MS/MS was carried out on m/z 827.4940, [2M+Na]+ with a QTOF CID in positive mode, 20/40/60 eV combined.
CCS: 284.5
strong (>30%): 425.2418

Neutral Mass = 402.2519
Formula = C23H34N2O4
